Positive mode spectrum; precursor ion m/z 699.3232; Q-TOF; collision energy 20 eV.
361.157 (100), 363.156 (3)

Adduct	[2M+Na]+
Neutral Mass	338.1664
Formula	C17H26N2O3S
